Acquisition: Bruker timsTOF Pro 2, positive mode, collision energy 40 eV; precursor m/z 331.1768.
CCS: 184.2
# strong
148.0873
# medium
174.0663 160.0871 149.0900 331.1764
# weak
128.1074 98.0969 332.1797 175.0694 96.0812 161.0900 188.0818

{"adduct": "[M+H]+", "formula": "C17H22N4O3", "fragments": "174.0663 C9H8N3O+; 160.0871 C9H10N3+; 148.0873 C8H10N3+", "smiles": "COC1CCCCN(CC(=O)Nc2ccc3nc(C)cn3c2)C1=O"}
